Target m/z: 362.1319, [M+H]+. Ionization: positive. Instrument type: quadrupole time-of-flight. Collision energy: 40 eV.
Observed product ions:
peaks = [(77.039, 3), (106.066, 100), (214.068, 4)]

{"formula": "C18H17F2N3O3", "fragments": "214.068 C10H10F2NO2+; 106.066 C7H8N+", "rdbe": "11", "smiles": "O=C(NCCc1ccncc1)N1CC2Oc3c(F)ccc(F)c3OC2C1"}
